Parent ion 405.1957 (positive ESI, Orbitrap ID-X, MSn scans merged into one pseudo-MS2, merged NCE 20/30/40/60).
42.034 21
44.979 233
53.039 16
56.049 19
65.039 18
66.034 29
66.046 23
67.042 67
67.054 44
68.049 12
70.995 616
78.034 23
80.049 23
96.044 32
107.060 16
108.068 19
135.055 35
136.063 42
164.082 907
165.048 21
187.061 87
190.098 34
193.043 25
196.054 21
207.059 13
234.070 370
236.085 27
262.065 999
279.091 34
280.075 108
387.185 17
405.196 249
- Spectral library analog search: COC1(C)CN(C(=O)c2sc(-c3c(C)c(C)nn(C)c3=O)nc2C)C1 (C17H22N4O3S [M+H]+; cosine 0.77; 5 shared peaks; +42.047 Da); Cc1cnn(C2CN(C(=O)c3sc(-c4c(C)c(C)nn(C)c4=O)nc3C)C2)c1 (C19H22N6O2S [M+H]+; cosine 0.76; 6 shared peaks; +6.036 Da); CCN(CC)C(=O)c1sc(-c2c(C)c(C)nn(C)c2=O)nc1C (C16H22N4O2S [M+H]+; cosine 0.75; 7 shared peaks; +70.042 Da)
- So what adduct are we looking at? [M+H]+
- Which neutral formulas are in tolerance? C20H28N4O3S (+0.5 ppm), C13H34ClN6O2PS (-1.5 ppm), C15H31F3N4OS2 (-1.8 ppm); 58 CHNOPSFCl formulas within 5 ppm
- Based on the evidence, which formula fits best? C20H28N4O3S
- Calculated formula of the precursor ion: C20H29N4O3S+
- Annotate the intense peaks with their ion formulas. 262.065 C12H12N3O2S+; 234.070 C11H12N3OS+; 136.063 C7H8N2O+; 67.054 C5H7+; 67.042 C4H5N+
- Unsaturation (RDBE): 9
- What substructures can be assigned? amide; alcohol; thiazole
- Candidate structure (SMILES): Cc1nc(-c2c(C)c(C)nn(C)c2=O)sc1C(=O)NCC(O)C1CCCCC1
